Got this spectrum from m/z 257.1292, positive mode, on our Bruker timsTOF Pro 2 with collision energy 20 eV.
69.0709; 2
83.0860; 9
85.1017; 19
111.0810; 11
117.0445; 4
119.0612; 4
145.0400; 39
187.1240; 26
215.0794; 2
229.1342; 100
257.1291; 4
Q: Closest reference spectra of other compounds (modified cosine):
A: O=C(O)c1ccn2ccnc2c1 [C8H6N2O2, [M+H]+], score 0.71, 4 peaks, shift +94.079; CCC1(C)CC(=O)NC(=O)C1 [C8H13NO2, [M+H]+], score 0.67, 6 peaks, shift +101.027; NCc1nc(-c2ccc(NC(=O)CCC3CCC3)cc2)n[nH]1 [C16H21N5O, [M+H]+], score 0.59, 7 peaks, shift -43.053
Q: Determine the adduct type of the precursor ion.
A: [M+H-H2O]+
Q: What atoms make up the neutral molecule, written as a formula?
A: C15H18N2O3
Q: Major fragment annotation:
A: 229.1342 C14H17N2O+; 187.1240 C12H15N2+; 145.0400 C8H5N2O+; 119.0612 C7H7N2+; 117.0445 C7H5N2+; 111.0810 C7H11O+; 85.1017 C6H13+; 83.0860 C6H11+
Q: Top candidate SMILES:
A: CCC(CC)(CC(=O)Nc1cccc(C#N)c1)C(=O)O
